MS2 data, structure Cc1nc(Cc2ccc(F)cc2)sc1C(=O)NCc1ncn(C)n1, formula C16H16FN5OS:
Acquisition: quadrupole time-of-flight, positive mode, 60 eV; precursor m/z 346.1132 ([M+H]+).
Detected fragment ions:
- TALL, over 30%: 109.0454 [C7H6F+]
- MEDIUM, 5 to 30%: 112.0222	96.0564	121.0453	162.0720	72.0035
- SHORT, up to 5%: 83.0301	206.0441 [C11H9FNS+]	70.9959	165.0192	101.0391
